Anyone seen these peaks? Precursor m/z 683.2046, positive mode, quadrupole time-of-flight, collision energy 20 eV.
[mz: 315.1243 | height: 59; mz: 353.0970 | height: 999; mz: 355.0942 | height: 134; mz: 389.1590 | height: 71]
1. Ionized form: [2M+Na]+
2. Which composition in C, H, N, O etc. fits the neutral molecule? C14H22N2O3S2
